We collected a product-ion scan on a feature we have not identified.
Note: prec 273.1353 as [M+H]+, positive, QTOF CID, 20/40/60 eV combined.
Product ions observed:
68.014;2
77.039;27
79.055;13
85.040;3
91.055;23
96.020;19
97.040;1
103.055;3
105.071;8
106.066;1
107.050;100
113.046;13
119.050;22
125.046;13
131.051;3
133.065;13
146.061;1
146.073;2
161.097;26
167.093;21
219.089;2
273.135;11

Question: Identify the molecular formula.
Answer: C14H16N4O2
Question: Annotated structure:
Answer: O=C(NCc1ccccc1OCC1CC1)c1c[nH]nn1
